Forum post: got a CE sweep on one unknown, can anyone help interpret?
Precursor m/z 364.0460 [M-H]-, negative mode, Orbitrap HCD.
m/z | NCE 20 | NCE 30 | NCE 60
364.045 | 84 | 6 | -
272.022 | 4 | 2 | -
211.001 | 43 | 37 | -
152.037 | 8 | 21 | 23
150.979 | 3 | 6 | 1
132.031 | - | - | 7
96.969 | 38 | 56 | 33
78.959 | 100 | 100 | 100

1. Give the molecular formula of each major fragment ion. 152.037 C5H3FN5-; 96.969 H2O4P-; 78.959 O3P-
2. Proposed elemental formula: C10H13FN5O7P
3. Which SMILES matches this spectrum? C(OP(=O)(O)O)C1OC(n2cnc3c(N)nc(F)nc32)C(O)C1O
4. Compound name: fludarabine phosphate
